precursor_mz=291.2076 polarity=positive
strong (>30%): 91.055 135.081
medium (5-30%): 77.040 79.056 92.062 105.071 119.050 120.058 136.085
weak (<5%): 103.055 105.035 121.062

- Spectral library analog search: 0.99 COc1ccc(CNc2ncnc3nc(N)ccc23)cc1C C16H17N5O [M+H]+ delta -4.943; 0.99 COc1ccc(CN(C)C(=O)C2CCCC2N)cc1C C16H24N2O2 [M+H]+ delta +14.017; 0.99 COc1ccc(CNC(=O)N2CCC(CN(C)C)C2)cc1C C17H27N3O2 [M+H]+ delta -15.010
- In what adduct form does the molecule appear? [M+H]+
- Give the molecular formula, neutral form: C17H26N2O2
- Which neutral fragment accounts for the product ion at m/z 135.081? C8H16N2O
- Compound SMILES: COc1ccc(CN2CCC(CNC(C)=O)CC2)cc1C
- Known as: N-({1-[(4-methoxy-3-methylphenyl)methyl]piperidin-4-yl}methyl)acetamide
- Instrument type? Bruker timsTOF Pro 2
- Energy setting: 60 eV
- Collision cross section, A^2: 172.3
